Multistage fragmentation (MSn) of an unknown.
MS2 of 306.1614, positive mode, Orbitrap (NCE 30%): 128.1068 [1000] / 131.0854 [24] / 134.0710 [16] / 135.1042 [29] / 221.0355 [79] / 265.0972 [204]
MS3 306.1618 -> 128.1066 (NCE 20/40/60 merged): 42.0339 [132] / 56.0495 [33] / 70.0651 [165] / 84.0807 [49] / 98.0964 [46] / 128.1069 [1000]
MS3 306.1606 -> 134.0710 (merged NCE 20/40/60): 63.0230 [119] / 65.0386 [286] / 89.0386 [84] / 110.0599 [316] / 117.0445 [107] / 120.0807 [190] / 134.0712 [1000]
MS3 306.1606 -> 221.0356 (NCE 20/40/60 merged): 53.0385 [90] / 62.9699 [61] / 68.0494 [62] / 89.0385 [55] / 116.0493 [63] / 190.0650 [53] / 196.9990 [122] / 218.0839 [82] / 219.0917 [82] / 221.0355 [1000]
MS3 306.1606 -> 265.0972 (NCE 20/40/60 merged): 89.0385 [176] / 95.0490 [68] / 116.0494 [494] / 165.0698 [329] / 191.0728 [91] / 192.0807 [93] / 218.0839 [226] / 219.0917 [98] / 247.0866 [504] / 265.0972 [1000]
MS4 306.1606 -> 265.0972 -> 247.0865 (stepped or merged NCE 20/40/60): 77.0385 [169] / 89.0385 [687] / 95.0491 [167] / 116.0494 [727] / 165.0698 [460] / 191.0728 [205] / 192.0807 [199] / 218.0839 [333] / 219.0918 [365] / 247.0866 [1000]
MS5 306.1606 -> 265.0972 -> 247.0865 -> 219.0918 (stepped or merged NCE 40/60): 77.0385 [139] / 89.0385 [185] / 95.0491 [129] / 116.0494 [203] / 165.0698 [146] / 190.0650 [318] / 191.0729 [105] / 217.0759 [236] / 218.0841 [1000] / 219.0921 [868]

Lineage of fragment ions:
C16H21FN3O2+ -(C9H7FN2O)-> C7H14NO+
C16H21FN3O2+ -(C9H13FO2)-> C7H8N3+
C16H21FN3O2+ -(FH8N)-> C16H13N2O2+ -(H2O)-> C16H11N2O+ -(CO)-> C15H11N2+
- Adduct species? [M+H]+
- Write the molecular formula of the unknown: C16H20FN3O2
- Candidate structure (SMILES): Cc1cc(-c2noc(C(C)N3CCOC(C)C3)n2)ccc1F
